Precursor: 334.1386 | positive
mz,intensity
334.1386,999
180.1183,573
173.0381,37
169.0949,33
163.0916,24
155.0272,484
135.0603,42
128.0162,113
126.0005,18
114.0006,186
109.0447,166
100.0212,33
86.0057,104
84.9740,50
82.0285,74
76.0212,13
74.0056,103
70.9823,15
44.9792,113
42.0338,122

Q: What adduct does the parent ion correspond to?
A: [M+H]+
Q: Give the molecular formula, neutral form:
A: C17H20FN3OS
Q: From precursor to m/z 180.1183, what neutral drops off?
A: C6H6N2OS
Q: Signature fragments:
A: 109.0447 = fluorobenzyl
Q: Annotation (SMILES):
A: CNc1snc(C)c1C(=O)N1CCC(Cc2ccc(F)cc2)C1
Q: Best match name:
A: 4-{3-[(4-fluorophenyl)methyl]pyrrolidine-1-carbonyl}-N,3-dimethyl-1,2-thiazol-5-amine
Q: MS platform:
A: Orbitrap ID-X, MSn scans merged into one pseudo-MS2
Q: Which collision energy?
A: stepped or merged NCE 15/20/30/40/60
